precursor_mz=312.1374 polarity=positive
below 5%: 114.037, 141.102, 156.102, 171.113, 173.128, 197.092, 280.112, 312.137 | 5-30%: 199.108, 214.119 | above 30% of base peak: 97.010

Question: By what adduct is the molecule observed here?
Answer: [M+H]+
Question: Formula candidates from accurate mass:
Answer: C14H21N3O3S (-0.8 ppm), C11H22FN3O4S (-4.4 ppm), C15H22NO4P (+4.8 ppm); 17 CHNOPSFCl formulas within 5 ppm
Question: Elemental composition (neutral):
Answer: C14H21N3O3S
Question: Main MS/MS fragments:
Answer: 214.119 C9H16N3O3+; 199.108 C9H15N2O3+; 97.010 C5H5S+
Question: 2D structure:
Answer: C(=O)(OC)N1CCC(CNC(=O)NCc2cccs2)CC1
Question: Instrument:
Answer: Orbitrap ID-X
Question: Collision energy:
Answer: NCE 15
